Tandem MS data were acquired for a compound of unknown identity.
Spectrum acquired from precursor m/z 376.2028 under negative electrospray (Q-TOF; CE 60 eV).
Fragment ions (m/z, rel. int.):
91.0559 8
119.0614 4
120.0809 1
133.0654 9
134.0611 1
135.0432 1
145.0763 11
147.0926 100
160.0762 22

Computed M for [M-H]-: 376.2028 + 1.0073 = 377.2101
10 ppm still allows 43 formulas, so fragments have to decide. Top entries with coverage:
C23H27N3O2 -0.7 ppm, 100%
C18H28ClN7 +1.6 ppm, 100%
C19H23N9 +6.5 ppm, 100%
Equally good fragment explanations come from C23H27N3O2 and C19H23N9. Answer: C23H27N3O2, with -0.7 ppm error and RDBE 12.
Interpreting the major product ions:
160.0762 C10H10NO-, loss of C13H16N2O
147.0926 C9H11N2-, loss of C14H15NO2
145.0763 C9H9N2-, loss of C14H17NO2
133.0654 C9H9O-, loss of C14H17N3O
119.0614 C7H7N2-, loss of C16H19NO2
91.0559 C7H7-, loss of C16H19N3O2
The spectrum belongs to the C23H27N3O2 compound C1CC(C(=O)Nc2cc3c(cn2)CCCC3)CN(C(=O)c2ccc(C)cc2)C1.
Closely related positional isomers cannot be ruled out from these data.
